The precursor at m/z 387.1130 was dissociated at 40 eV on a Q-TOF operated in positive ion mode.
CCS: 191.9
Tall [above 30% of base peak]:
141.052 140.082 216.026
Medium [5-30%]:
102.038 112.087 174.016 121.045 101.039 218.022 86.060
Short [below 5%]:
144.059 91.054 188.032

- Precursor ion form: [M+H]+
- What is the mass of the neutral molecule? 386.1047
- Best-matching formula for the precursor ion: C16H21F2N4OS2+
- Assign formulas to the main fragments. 216.026 C7H10N3OS2+; 121.045 C8H6F+; 102.038 C4H8NS+; 101.039 C8H5+; 86.060 C4H8NO+
- Any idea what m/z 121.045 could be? C8H6F+
- Give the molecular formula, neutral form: C16H20F2N4OS2
- Chemical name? N-[1-(3,4-difluorophenyl)ethyl]-N-methyl-2-{[5-(propylamino)-1,3,4-thiadiazol-2-yl]sulfanyl}acetamide
- Structural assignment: CCCNc1nnc(SCC(=O)N(C)C(C)c2ccc(F)c(F)c2)s1
